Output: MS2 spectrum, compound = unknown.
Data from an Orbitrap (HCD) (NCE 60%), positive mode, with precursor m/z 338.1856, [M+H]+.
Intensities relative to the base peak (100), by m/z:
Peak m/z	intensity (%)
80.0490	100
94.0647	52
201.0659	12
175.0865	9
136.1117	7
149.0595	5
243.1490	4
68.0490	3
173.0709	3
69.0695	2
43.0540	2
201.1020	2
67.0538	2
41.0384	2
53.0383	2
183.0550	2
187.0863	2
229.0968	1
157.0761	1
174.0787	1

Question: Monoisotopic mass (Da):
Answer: 337.1790
Question: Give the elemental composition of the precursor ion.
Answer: C20H24N3O2+
Question: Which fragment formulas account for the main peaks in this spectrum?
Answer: 201.0659 C11H9N2O2+; 94.0647 C6H8N+; 80.0490 C5H6N+
Question: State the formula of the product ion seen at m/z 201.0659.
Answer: C11H9N2O2+
Question: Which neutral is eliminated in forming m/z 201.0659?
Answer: C9H15N
Question: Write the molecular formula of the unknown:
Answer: C20H23N3O2
Question: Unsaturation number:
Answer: 11
Question: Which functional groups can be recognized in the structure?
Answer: amide; benzene ring; pyridine
Question: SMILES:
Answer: Cc1cc(=O)[nH]c2cc(NC(=O)C(CC(C)C)n3cccc3)ccc12
